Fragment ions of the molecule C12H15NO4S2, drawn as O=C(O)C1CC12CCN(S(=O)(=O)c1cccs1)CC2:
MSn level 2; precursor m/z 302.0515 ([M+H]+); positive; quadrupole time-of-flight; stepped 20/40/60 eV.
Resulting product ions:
- strong [above 30% of base peak]: 256.047 146.957 98.991
- medium [5-30%]: 302.052 175.983 108.081 82.066 80.050
